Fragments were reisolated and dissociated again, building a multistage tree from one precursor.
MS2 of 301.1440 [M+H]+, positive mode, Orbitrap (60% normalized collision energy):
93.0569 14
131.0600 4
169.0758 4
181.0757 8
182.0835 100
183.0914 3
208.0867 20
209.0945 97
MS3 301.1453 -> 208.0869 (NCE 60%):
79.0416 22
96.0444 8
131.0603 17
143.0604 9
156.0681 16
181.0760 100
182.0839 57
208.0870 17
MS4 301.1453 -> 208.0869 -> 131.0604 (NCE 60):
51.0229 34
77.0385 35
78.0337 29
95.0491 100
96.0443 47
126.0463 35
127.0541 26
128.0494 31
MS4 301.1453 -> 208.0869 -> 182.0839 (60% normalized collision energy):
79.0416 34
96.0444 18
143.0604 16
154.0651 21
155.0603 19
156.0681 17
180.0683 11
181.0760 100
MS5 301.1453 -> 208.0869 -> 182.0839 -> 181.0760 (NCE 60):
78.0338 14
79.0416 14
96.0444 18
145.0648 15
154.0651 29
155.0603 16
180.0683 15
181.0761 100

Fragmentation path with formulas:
C19H17N4+ -(C6H7N)-> C13H10N3+ -(CN)-> C12H10N2+ -(H)-> C12H9N2+
Which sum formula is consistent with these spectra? C19H16N4. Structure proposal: c1cncc(CNc2ccc(-c3cn4ccccc4n3)cc2)c1.
